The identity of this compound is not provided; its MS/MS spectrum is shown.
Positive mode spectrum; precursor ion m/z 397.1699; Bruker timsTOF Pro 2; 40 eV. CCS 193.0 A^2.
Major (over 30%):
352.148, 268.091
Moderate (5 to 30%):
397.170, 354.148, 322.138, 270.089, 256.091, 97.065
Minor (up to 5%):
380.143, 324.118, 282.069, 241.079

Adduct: [M+H]+
Can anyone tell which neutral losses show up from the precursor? CH3NO (formamide (or NH3 + CO)) to 352.148
What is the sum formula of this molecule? C21H24N4O2S
Structure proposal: Cc1ccc(-c2csc3ncnc(NCC4(C(N)=O)CCOCC4)c23)cc1C
